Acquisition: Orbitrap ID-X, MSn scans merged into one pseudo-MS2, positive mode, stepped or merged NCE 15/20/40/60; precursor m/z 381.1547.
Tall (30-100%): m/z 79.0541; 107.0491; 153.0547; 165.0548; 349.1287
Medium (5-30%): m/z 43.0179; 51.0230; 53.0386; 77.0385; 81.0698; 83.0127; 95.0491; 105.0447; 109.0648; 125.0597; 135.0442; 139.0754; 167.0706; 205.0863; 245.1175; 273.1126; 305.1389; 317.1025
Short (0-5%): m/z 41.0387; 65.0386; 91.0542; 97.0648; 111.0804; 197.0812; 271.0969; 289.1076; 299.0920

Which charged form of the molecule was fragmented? [M+H]+
Formulas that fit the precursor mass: C19H24O8 (+0.8 ppm), C17H24ClF3N2O2 (-1.1 ppm), C13H17FN10O3 (+1.3 ppm), C12H22ClFN8O3 (-3.5 ppm), C11H27F2N4O4PS (+4.1 ppm); 55 CHNOPSFCl formulas within 5 ppm
Q: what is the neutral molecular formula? C19H24O8
Which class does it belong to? Benzoic acids and derivatives
What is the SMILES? COC(=O)c1c(C)cc(OC2=C(C)C(=O)C(O)C(C)(OC)C2O)c(C)c1O
